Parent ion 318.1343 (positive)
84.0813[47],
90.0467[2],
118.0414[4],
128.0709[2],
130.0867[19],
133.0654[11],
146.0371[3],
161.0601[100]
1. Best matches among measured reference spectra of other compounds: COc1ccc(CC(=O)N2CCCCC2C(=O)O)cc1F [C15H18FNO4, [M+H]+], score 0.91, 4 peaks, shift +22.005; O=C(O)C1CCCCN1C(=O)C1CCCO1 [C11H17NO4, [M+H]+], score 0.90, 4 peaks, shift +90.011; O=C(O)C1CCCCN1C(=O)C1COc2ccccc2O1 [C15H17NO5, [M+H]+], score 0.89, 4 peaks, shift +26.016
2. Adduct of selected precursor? [M+H]+
3. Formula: C17H19NO5
4. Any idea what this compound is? 1-[2-(6-methoxy-1-benzofuran-3-yl)acetyl]piperidine-2-carboxylic acid
5. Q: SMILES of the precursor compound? COc1ccc2c(CC(=O)N3CCCCC3C(=O)O)coc2c1
6. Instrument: Bruker timsTOF Pro 2
7. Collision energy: 40 eV
8. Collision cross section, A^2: 174.3
